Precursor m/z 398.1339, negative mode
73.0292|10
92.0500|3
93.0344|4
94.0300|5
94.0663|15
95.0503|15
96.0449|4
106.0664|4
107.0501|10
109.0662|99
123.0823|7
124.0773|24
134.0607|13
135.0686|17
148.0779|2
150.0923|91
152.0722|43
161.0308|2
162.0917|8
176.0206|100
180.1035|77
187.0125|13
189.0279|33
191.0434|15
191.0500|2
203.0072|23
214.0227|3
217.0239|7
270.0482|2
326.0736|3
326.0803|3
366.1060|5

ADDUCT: [M-H]-
CANDIDATE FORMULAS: C14H26ClN3O8 (+0.8 ppm), C18H20F3N3O4 (+1.5 ppm), C11H17F4N9O3 (+5.3 ppm); 127 CHNOPSFCl formulas within 10 ppm
FORMULA: C18H20F3N3O4
FRAGMENTS: 176.0206 C6H3F3N2O-; 150.0923 C9H12NO-; 109.0662 C7H9O-
RDBE: 9
SMILES: CCc1ccc(C2COCCN2C(=O)Nc2cnc(C(F)(F)F)cc2OC)o1
INSTRUMENT: Bruker timsTOF Pro 2
COLLISION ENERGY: 40 eV
CCS: 193.9
